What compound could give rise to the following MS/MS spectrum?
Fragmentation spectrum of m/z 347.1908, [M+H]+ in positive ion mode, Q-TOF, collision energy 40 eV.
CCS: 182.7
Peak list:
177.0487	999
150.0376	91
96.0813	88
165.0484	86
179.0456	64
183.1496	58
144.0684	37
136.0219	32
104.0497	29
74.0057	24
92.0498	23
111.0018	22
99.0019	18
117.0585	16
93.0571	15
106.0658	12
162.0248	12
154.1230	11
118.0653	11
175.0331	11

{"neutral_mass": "346.1827", "precursor_ion": "C18H27N4OS+", "fragments": "183.1496 C10H19N2O+, 177.0487 C9H9N2S+, 165.0484 C8H9N2S+, 96.0813 C6H10N+", "formula": "C18H26N4OS", "rdbe": "8", "groups": "amide, tertiary amine, piperidine, imidazole, thiazole", "smiles": "O=C(CCC)NC1CCCN(Cc2c(C3CC3)nc3sccn23)C1"}
